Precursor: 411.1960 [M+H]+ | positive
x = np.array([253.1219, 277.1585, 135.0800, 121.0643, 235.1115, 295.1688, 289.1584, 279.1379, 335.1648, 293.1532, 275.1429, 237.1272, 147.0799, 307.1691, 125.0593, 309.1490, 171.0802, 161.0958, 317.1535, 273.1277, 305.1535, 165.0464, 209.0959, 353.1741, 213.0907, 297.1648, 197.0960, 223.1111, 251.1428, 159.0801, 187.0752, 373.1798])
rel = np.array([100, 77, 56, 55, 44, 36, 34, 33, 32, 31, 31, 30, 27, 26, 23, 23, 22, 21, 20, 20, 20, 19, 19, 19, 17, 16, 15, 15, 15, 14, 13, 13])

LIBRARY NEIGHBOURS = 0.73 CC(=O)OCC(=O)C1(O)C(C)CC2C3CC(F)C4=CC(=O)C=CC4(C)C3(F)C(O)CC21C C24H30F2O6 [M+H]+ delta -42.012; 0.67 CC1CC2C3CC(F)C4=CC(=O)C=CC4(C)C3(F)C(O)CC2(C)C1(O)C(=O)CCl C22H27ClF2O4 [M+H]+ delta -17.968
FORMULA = C22H28F2O5
FRAGMENTS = 353.1741 C22H25O4+; 335.1648 C19H24FO4+; 253.1219 C17H17O2+; 161.0958 C11H13O+; 147.0799 C10H11O+; 135.0800 C9H11O+; 125.0593 C7H9O2+; 121.0643 C8H9O+
CLASS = Lipids and lipid-like molecules > Steroids and steroid derivatives > Hydroxysteroids
SMILES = CC1CC2C3CC(F)C4=CC(=O)C=CC4(C)C3(F)C(O)CC2(C)C1(O)C(=O)CO
INSTRUMENT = Orbitrap ID-X
COLLISION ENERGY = 20% (normalized)
